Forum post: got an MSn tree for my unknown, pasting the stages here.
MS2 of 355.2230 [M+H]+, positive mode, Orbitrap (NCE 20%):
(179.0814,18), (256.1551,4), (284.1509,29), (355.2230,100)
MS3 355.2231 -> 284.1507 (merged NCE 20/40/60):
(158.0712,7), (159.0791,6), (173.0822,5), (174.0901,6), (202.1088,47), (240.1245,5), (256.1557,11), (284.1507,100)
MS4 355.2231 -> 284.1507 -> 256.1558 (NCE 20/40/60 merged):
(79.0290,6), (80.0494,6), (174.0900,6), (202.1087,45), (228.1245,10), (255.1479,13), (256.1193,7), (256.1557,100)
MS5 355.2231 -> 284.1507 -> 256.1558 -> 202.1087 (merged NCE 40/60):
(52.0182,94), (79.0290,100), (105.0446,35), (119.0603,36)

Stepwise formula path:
C19H27N6O+ -(C4H9N)-> C15H18N5O+ -(CO)-> C14H18N5+ -(C4H6)-> C10H12N5+
Formula: C19H26N6O
Smiles: Cc1cc(C)n(-c2cncc(N3CCC(C(=O)N4CCCC4)CC3)n2)n1
